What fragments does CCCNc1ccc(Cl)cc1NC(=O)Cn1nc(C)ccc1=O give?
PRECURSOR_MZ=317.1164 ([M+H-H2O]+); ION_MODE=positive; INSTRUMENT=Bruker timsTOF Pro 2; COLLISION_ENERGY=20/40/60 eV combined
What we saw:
# m/e;Int.;label
126.010;14;C6H5ClN+
130.064;11;C9H8N+
131.074;9;C9H9N+
153.023;7;C7H6ClN2+
165.022;39;C8H6ClN2+
166.030;29;
167.036;22;
179.038;55;C9H8ClN2+
191.038;14;C10H8ClN2+
192.046;12;
207.070;95;C11H12ClN2+
317.117;100;C16H18ClN4O+
Collision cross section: 171.6
